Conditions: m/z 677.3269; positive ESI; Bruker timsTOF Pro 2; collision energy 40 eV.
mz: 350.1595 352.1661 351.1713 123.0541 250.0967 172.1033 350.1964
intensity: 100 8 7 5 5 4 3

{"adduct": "[2M+Na]+", "neutral_mass": "327.1695", "formula": "C17H21N5O2", "fragments": "350.1595 C17H21N5NaO2+, 250.0967 C15H12N3O+, 123.0541 C6H7N2O+", "rdbe": "10", "smiles": "O=C1CN(C(=O)NCc2nccn2CCc2ccccc2)CCN1"}
